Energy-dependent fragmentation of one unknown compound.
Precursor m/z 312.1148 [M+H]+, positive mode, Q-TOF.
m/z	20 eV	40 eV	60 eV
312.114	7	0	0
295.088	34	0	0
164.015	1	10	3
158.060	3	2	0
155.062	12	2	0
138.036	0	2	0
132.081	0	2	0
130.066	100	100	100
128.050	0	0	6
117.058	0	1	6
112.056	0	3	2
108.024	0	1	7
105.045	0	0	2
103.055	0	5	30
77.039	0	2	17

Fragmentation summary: 295.088 C17H12FN2O2+; 164.015 C8H3FNO2+; 155.062 C7H8FN2O+; 130.066 C9H8N+; 77.039 C6H5+
Formula: C17H14FN3O2
Proposed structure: NC(=O)c1cc(NC(=O)Cc2c[nH]c3ccccc23)ccc1F
